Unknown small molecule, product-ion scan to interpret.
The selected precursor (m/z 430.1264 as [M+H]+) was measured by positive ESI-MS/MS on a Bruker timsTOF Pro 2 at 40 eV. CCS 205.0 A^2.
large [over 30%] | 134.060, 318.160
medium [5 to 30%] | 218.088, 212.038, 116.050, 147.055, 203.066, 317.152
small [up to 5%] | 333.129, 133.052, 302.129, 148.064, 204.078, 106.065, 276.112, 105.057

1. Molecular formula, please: C21H23N3O3S2
2. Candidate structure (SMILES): c1cccc(C(=O)Nc2nc(-c3ccc(C(C)C)cc3)cs2)c1N(C)S(C)(=O)=O
3. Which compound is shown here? 2-(N-methylmethanesulfonamido)-N-{4-[4-(propan-2-yl)phenyl]-1,3-thiazol-2-yl}benzamide
